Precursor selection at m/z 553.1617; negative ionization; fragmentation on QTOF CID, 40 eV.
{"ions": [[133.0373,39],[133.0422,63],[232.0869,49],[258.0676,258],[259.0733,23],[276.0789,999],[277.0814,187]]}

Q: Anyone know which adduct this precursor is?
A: [2M-H]-
Q: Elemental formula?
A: C16H11N3O2
Q: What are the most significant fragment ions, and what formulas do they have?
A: 276.0789 C16H10N3O2-; 258.0676 C16H8N3O-; 232.0869 C15H10N3-; 133.0422 C7H5N2O-
Q: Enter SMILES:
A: c1cc(O)c(NC(=O)c2cccc3cc[nH]c23)cc1C#N
